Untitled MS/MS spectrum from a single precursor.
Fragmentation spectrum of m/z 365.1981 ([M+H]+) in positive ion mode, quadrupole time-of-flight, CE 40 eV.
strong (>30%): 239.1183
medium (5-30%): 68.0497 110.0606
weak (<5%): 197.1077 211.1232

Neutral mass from [M+H]+: 365.1981 - 1.0073 = 364.1908 Da.
formula_candidates=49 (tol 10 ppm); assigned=C21H24N4O2; error=+2.5 ppm; rdbe=12
Reading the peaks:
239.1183 C15H15N2O+, loss of C6H10N2O
110.0606 C6H8NO+, loss of C15H17N3O
68.0497 C4H6N+, loss of C17H19N3O2
Taken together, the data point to N-[(3,5-dimethyl-1,2-oxazol-4-yl)methyl]-3-phenyl-5H,6H,7H,8H,9H-imidazo[1,5-a]azepine-1-carboxamide (C21H24N4O2; Cc1noc(C)c1CNC(=O)c1nc(-c2ccccc2)n2c1CCCCC2).
